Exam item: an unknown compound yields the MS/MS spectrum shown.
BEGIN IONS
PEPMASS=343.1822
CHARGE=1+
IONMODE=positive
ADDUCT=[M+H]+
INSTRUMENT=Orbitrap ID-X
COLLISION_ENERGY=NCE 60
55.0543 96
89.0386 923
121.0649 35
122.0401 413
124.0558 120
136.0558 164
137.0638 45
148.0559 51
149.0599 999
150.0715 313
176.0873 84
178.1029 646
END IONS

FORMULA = C20H23FN2O2
SMILES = COCc1ccc(C(=O)NC2CCCN(c3ccccc3F)C2)cc1
